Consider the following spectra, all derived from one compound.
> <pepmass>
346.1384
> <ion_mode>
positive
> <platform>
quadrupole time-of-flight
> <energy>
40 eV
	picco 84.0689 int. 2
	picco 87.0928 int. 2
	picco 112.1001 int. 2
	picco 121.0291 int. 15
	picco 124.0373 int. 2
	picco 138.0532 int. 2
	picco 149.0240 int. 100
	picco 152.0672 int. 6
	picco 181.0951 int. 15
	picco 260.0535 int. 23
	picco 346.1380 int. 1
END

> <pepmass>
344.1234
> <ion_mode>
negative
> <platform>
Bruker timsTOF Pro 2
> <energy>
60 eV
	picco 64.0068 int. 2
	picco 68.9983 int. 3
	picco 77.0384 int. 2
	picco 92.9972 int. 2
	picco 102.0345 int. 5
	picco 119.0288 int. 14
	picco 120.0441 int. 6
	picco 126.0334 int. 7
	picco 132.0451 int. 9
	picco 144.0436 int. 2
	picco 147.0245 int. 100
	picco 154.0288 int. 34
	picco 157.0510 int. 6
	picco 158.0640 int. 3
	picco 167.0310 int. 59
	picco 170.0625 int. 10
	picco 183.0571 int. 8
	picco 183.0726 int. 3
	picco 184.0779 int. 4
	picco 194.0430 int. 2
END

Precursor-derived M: 345.1311 from 346.1384 as [M+H]+, 345.1307 from 344.1234 as [M-H]-.
Determine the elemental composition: C15H18F3N3O3
Assign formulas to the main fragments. from the [M-H]- precursor, 132.0451 C8H6NO-; 120.0441 C7H6NO-; 102.0345 C7H4N-
Can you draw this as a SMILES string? O=C(O)c1cccc(C(=O)NCC(N2CCNCC2)C(F)(F)F)c1
